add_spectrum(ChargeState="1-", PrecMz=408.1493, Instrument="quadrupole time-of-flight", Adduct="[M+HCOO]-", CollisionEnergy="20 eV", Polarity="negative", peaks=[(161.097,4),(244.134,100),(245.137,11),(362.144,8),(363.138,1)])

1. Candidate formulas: C19H25NO4S (+1.8 ppm), C14H29ClF2NO3P (-8.4 ppm), C15H27FN3O2PS (-9.5 ppm); 71 CHNOPSFCl formulas within 10 ppm
2. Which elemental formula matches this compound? C19H25NO4S
3. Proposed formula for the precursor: C20H26NO6S-
4. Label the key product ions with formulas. 362.144 C19H24NO4S-, 244.134 C15H18NO2-, 161.097 C11H13O-
5. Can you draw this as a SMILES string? C=CCN(C(=O)C1CC(C)(C)Oc2ccccc21)C1CCS(=O)(=O)C1
